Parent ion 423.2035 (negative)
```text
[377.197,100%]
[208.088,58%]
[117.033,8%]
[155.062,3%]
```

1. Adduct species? [M+HCOO]-
2. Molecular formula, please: C22H26N4O2
3. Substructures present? amide, benzene ring, pyridine, pyrazole
4. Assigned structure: CCOC1CC(CCNC(=O)c2cnc3c(cnn3Cc3ccccc3)c2)C1
5. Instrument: Bruker timsTOF Pro 2
6. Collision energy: 20/40/60 eV combined
7. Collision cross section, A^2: 216.8
